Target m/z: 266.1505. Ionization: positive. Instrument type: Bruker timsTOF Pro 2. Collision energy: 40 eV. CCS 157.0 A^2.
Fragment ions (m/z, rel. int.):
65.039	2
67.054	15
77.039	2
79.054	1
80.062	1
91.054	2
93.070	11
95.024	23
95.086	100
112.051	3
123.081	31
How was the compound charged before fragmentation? [M+H]+. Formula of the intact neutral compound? C13H19N3O3. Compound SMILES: COC(=O)C1CCCCCC1NC(=O)c1cc[nH]n1. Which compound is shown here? methyl 2-(1H-pyrazole-3-amido)cycloheptane-1-carboxylate.
